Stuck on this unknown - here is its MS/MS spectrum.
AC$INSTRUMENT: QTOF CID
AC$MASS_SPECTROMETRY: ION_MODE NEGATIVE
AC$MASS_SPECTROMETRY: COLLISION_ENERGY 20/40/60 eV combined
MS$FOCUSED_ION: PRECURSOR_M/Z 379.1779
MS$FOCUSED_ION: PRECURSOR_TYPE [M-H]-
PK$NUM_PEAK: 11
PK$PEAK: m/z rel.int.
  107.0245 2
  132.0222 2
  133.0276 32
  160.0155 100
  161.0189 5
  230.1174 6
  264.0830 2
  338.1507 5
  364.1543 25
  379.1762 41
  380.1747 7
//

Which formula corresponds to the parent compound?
C21H24N4O3
Exam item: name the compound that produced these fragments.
4-methyl-N-{3-methyl-[1,2]oxazolo[5,4-b]pyridin-5-yl}-2-[(2-methylphenyl)formamido]pentanamide
Can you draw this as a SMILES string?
Cc1ccccc1C(=O)NC(CC(C)C)C(=O)Nc1cnc2onc(C)c2c1
